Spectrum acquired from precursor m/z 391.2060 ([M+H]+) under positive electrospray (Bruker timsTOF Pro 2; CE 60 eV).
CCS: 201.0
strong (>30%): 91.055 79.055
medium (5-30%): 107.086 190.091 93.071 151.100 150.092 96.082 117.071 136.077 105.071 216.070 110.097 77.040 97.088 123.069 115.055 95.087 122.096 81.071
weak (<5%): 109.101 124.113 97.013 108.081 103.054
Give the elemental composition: C21H30N2O3S. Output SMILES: O=C(NC1CCC(c2ccccc2)CC1)N1CCCC2(CCS(=O)(=O)C2)C1.
